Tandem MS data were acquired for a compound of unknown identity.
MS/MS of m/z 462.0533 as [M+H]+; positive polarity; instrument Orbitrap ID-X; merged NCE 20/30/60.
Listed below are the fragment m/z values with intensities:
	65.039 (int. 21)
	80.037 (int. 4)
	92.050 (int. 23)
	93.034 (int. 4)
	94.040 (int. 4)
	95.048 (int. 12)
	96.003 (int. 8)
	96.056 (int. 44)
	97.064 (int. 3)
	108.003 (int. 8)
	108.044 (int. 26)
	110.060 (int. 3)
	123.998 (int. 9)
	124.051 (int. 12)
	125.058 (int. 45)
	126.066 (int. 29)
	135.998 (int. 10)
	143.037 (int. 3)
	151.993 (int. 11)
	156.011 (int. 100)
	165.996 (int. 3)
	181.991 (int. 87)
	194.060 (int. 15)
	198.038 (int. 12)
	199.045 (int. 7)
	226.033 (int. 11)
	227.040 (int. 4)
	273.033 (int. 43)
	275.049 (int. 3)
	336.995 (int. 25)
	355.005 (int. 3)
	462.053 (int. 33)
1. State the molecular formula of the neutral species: C18H15N5O6S2
2. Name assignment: Necrosulfonamide
3. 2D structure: c1cc(NC(=O)C=Cc2ccc([N+](=O)[O-])s2)ccc1S(=O)(=O)Nc1nccnc1OC
